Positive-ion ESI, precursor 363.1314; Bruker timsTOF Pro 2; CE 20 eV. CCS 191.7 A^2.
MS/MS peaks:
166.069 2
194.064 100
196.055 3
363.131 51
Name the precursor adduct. [M+H]+. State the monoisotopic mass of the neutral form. 362.1235. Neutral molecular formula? C17H22N4OS2. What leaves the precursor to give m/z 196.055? C9H13NS. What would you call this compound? 1-(2-cyclopentyl-4-methyl-1,3-thiazole-5-carbonyl)-4-(1,3-thiazol-2-yl)piperazine. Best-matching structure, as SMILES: Cc1nc(C2CCCC2)sc1C(=O)N1CCN(c2nccs2)CC1.
